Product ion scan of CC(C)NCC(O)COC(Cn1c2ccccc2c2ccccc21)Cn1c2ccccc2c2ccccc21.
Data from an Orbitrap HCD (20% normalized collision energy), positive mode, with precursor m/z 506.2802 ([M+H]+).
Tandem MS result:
72.0805 185
98.0963 226
180.0811 152
506.2815 999
